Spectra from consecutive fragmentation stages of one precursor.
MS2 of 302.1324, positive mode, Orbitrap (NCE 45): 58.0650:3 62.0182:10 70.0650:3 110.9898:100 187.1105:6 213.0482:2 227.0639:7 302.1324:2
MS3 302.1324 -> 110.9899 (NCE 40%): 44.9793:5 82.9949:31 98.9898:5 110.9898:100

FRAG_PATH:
C16H20N3OS+ -(C11H17N3)-> C5H3OS+
{"adduct": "[M+H]+", "formula": "C16H19N3OS", "smiles": "CN1CCN(c2ccccc2NC(=O)c2cccs2)CC1"}
